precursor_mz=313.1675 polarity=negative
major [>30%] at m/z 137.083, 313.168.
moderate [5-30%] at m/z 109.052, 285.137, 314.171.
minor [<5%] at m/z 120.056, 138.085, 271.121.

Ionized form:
[M-H]-
Formula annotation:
C17H22N4O2
Mass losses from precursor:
C2H4 (ethylene) to 285.137; C3H6 (propene) to 271.121
Compound:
2-[2-(propan-2-yloxy)phenyl]-N-[1-(4H-1,2,4-triazol-3-yl)cyclobutyl]acetamide
What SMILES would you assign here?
CC(C)Oc1ccccc1CC(=O)NC1(c2nnc[nH]2)CCC1
MS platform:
Bruker timsTOF Pro 2
Which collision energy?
20 eV
CCS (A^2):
175.9
